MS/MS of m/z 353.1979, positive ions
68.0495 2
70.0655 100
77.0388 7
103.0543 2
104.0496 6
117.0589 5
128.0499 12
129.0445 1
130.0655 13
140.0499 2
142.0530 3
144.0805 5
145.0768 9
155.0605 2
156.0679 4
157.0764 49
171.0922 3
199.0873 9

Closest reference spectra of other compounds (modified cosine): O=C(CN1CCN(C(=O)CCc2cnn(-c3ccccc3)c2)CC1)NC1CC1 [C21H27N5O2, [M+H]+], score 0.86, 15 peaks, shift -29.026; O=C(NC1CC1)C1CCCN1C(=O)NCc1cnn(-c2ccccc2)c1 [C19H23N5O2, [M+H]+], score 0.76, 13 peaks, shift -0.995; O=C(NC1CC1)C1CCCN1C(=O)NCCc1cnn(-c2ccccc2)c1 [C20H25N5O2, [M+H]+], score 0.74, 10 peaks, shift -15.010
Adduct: [M+H]+
Which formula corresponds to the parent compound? C20H24N4O2
Molecular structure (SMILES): O=C(NC1CC1)C1CCCN1C(=O)CCc1cnn(-c2ccccc2)c1
Instrument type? Bruker timsTOF Pro 2
CE: 60 eV
Collision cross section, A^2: 182.7
